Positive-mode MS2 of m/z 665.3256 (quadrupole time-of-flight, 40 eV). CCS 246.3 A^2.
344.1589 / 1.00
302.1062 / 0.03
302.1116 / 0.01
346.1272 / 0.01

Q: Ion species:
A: [2M+Na]+
Q: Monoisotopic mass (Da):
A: 321.1689
Q: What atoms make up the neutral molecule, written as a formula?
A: C16H23N3O4
Q: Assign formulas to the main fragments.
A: 344.1589 C16H23N3NaO4+
Q: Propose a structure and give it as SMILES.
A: CC(=O)N1CC(O)CC1C(=O)NCc1ccnc(OC(C)C)c1
